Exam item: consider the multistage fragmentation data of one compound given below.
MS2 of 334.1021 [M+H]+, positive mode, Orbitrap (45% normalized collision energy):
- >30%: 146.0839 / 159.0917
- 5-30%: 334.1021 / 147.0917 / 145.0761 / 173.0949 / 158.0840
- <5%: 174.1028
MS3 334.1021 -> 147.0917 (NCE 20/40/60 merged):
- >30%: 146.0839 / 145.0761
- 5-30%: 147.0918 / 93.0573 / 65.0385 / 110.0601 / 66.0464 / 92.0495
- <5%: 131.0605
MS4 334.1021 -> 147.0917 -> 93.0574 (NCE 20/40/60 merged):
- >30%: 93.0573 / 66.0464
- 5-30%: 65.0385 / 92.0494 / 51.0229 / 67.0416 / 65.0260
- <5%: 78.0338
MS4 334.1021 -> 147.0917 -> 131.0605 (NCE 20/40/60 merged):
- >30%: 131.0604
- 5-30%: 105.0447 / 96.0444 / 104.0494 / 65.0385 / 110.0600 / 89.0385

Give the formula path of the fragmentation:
C16H17FN3O2S+ -(C7H6FNO2S)-> C9H11N2+ -(CH4)-> C8H7N2+
1. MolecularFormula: C16H16FN3O2S
2. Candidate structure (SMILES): c1(S(=O)(=O)NCCc2cn3ccc(C)cc3n2)ccc(F)cc1
